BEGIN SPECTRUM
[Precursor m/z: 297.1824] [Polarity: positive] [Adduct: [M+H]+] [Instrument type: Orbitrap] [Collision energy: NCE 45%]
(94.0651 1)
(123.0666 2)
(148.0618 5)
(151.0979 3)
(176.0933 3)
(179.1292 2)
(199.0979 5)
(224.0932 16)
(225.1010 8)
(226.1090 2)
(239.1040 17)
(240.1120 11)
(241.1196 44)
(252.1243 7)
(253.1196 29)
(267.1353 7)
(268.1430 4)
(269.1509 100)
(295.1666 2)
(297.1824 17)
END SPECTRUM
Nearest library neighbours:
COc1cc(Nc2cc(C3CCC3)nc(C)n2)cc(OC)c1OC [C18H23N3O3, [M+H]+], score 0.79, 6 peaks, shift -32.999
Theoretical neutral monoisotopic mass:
296.1749
What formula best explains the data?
C16H20N6
Proposed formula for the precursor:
C16H21N6+
Fragment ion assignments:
269.1509 C14H17N6+; 253.1196 C13H13N6+; 241.1196 C12H13N6+
Which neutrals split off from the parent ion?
C2H4 (ethylene) to 269.1509
Groups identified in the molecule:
aniline nitrogen, benzene ring, pyrazole, pyrimidine
Putative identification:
N~6~,N~6~-diethyl-1-methyl-N~4~-phenyl-1H-pyrazolo(3,4-d)pyrimidine-4,6-diamine
What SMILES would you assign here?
CCN(CC)c1nc(Nc2ccccc2)c2cnn(C)c2n1
